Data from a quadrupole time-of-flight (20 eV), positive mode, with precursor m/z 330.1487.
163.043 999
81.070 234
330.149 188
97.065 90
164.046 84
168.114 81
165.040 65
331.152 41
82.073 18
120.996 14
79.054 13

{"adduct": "[M+H]+", "candidate_formulas": "C14H23N3O4S (+1.5 ppm), C17H20ClN5 (+2.1 ppm), C10H23N3O9 (-6.1 ppm), C16H21F2NO4 (-7.4 ppm); 47 CHNOPSFCl formulas within 10 ppm", "formula": "C14H23N3O4S", "precursor_ion": "C14H24N3O4S+", "fragments": "168.114 C8H14N3O+; 163.043 C6H11O3S+; 97.065 C6H9O+; 81.070 C6H9+", "groups": "sulfonamide, piperidine", "smiles": "Cc1noc(C2CCCN(S(=O)(=O)CCC3CCCO3)C2)n1", "name": "3-(3-methyl-1,2,4-oxadiazol-5-yl)-1-[2-(oxolan-2-yl)ethanesulfonyl]piperidine"}
